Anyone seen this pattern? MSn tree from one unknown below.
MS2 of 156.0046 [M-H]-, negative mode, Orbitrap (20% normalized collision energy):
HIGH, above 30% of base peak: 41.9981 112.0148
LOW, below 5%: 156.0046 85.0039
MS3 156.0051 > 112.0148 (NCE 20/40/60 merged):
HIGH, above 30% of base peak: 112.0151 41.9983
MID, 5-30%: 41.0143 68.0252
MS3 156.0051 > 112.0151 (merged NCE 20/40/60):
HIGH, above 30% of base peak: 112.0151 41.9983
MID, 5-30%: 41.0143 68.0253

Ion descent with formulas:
C4H2N3O4- -(CO2)-> C3H2N3O2-
C4H2N3O4- -(CO2)-> C3H2N3O2-
Which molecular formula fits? C4H3N3O4. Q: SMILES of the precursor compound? O=C(O)c1nc(=O)[nH]c(=O)[nH]1. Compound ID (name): Oxonic Acid.
